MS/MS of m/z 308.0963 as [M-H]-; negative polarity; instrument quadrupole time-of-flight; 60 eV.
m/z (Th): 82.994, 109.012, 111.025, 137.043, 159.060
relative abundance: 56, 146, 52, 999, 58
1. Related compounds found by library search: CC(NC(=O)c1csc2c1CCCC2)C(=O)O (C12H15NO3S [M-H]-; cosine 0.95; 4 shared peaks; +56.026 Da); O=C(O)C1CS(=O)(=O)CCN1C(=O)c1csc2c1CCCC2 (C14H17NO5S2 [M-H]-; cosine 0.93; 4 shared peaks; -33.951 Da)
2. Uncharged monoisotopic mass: 309.1035
3. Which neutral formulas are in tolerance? C15H19NO4S (+0.3 ppm), C6H18F3N7S2 (+6.0 ppm), C11H21ClN3O3P (+8.6 ppm); 41 CHNOPSFCl formulas within 10 ppm
4. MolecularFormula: C15H19NO4S
5. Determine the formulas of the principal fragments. 137.043 C8H9S-, 109.012 C6H5S-, 82.994 C4H3S-
6. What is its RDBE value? 7
7. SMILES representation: O=C(O)CC1CN(C(=O)c2csc3c2CCCC3)CCO1
8. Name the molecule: 2-[4-(4,5,6,7-tetrahydro-1-benzothiophene-3-carbonyl)morpholin-2-yl]acetic acid
